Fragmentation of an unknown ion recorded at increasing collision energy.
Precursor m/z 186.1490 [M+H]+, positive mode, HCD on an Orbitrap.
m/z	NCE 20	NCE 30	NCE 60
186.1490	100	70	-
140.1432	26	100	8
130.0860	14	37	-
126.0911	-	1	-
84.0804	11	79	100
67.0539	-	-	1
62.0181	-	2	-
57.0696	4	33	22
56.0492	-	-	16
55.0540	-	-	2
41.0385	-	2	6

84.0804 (C5H10N+) becomes the base peak at high energy, while 186.1490 (C10H20NO2+) holds that role at low energy.
1. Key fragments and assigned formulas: 140.1432 C9H18N+; 130.0860 C6H12NO2+; 84.0804 C5H10N+; 57.0696 C4H9+; 56.0492 C3H6N+
2. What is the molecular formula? C10H19NO2
3. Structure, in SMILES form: CC(C)CN1CCCCC1C(=O)O
